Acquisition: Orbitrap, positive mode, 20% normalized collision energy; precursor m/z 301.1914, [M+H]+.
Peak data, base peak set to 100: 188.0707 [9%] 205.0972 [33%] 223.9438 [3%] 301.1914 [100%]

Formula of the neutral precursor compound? C18H24N2O2. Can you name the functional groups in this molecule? amide, lactam, benzene ring. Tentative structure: CCN1C(=O)Cc2cc(C(=O)NC3CCCCCC3)ccc21. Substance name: N-CYCLOHEPTYL-1-ETHYL-2-OXO-2,3-DIHYDRO-1H-INDOLE-5-CARBOXAMIDE.
